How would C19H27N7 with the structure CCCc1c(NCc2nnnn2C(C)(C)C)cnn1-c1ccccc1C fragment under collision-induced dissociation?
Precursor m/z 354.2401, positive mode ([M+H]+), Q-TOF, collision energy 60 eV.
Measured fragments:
[91.054, 726] "C7H7+"|[118.066, 538]|[157.078, 586] "C10H9N2+"|[171.091, 656] "C11H11N2+"|[181.077, 461] "C12H9N2+"|[184.088, 1000] "C11H10N3+"|[198.103, 961] "C12H12N3+"
Collision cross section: 190.5
